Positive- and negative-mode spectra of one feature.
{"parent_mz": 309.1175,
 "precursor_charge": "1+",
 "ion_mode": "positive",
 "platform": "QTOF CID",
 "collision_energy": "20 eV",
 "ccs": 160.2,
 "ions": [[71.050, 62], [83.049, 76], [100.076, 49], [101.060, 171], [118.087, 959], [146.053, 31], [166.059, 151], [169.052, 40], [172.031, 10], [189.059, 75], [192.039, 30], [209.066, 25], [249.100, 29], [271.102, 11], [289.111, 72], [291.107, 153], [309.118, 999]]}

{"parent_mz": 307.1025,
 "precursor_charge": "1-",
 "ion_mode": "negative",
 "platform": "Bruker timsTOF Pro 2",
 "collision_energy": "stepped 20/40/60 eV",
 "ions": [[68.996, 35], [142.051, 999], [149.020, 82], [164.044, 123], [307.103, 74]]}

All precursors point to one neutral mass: 308.1102 from 309.1175 as [M+H]+; 308.1098 from 307.1025 as [M-H]-.
Formula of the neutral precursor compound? C11H15F3N4O3. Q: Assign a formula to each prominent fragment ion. from the [M+H]+ precursor, 291.107 C11H14F3N4O2+, 166.059 C5H7F3N3+, 118.087 C5H12NO2+, 101.060 C5H9O2+, 83.049 C5H7O+. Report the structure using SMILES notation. Cn1cc(NC(=O)NC2(CO)CCOC2)c(C(F)(F)F)n1. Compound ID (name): 1-[3-(hydroxymethyl)oxolan-3-yl]-3-[1-methyl-3-(trifluoromethyl)-1H-pyrazol-4-yl]urea.
